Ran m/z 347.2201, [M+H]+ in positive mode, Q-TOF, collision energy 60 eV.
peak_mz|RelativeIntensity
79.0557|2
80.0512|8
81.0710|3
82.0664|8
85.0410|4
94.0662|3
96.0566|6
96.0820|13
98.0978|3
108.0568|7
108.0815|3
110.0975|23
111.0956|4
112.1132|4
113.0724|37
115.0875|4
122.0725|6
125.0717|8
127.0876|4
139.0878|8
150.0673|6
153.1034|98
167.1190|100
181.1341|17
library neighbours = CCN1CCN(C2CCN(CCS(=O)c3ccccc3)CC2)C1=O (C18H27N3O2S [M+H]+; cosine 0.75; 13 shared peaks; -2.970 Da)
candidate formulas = C17H26N6O2 (+3.2 ppm), C11H28F2N6O4 (-3.4 ppm), C14H30N6O2S (-6.6 ppm), C25H27F (+9.1 ppm); 27 CHNOPSFCl formulas within 10 ppm
formula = C17H26N6O2
smiles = O=C(Nc1ncccn1)C(C)N1CCC(N2CCN(CC)C2=O)CC1
